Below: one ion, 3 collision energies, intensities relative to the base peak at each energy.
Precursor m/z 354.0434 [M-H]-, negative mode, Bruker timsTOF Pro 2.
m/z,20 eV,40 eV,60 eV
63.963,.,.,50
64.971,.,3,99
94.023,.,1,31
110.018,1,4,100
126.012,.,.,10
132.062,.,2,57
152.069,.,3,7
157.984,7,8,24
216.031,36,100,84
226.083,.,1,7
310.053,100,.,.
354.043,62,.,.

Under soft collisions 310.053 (C12H12F4NO2S-) leads; under hard collisions 110.018 (C6H3FO-) leads.
fragments	310.053 C12H12F4NO2S-; 216.031 C6H9F3NO2S-; 132.062 C6H8F2N-; 110.018 C6H3FO-; 64.971 HO2S-; 63.963 O2S-
formula	C13H13F4NO4S
smiles	O=C(O)c1ccc(F)c(S(=O)(=O)N2CCCC(C(F)(F)F)C2)c1
